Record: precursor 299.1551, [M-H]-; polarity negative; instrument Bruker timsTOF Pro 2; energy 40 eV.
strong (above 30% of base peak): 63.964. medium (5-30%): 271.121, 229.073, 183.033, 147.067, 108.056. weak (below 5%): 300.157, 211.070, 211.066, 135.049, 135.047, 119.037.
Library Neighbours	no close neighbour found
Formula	C13H24N4O2S
Precursor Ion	C13H23N4O2S-
Groups	sulfonamide
Smiles	CCC(CC)S(=O)(=O)NCc1nnc(C2CCC2)n1C
